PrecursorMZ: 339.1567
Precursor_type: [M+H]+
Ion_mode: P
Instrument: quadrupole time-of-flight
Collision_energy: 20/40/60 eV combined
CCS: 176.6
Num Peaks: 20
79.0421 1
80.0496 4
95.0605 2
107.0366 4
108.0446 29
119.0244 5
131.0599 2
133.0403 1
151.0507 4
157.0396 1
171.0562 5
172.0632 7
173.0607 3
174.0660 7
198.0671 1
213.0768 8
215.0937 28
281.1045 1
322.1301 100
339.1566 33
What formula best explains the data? C17H18N6O2. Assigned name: N2-[6-(3,5-dimethyl-1H-pyrazol-1-yl)pyridin-3-yl]-1-methyl-1H-pyrrole-2,4-dicarboxamide. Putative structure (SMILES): Cc1cc(C)n(-c2ccc(NC(=O)c3cc(C(N)=O)cn3C)cn2)n1.
